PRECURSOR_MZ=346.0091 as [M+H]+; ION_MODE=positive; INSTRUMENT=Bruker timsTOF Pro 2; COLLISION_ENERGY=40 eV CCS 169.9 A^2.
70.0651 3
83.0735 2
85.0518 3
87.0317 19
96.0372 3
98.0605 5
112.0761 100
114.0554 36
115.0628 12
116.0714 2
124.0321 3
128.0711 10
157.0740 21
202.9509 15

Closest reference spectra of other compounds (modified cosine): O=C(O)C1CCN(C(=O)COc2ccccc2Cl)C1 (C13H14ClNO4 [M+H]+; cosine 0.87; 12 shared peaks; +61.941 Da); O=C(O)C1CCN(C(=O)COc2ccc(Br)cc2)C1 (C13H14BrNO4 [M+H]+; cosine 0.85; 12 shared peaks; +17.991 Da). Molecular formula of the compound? C13H13BrFNO4. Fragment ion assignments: 202.9509 C7H5BrFO+, 157.0740 C7H11NO3+, 114.0554 C5H8NO2+, 112.0761 C6H10NO+, 87.0317 C3H5NO2+. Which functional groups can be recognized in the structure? carboxylic acid, amide, benzene ring, pyrrolidine, aryl fluoride, aryl bromide. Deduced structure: O=C(O)C1CCN(C(=O)COc2ccc(Br)cc2F)C1.
